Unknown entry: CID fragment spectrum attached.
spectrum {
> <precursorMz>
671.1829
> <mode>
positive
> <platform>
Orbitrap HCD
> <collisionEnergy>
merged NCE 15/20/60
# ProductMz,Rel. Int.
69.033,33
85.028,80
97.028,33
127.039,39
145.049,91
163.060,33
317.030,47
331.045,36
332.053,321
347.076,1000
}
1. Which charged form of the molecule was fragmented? [M+H]+
2. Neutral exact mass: 670.1745
3. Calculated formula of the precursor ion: C29H35O18+
4. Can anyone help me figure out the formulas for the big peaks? 347.076 C17H15O8+; 332.053 C16H12O8+; 145.049 C6H9O4+
5. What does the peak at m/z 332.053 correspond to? C16H12O8+
6. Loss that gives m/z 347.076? C12H20O10
7. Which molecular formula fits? C29H34O18
8. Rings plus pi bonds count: 13
9. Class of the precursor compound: Flavonoids / Flavonoid glycosides
10. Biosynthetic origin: Shikimates and Phenylpropanoids; Flavonoids
11. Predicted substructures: phenol, alcohol, methoxy, glycoside, benzene ring
12. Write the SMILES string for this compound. Oc1c(OC)c(O)cc2oc(-c3ccc(O)c(OC)c3)c(OC3OC(COC4OC(CO)C(O)C(O)C4O)C(O)C(O)C3O)c(=O)c12
13. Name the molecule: Spinacetin 3-gentiobioside
14. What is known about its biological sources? Spinacia oleracea
